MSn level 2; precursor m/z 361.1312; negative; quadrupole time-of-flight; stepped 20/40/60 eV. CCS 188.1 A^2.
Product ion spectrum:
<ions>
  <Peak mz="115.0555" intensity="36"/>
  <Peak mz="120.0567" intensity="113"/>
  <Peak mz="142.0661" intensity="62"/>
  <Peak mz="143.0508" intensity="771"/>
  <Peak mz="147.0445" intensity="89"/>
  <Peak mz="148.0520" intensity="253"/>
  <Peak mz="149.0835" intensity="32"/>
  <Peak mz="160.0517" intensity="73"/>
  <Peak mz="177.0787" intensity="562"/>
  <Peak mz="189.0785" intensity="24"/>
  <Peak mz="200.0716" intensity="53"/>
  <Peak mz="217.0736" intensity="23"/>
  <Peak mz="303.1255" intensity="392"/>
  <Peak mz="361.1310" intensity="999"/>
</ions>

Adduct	[M-H]-
Formula	C20H18N4O3
Smiles	C(CNC(=O)COc1ccc2ccccc2c1)c1nnc(-c2ccco2)[nH]1
Name	N-{2-[5-(furan-2-yl)-4H-1,2,4-triazol-3-yl]ethyl}-2-(naphthalen-2-yloxy)acetamide
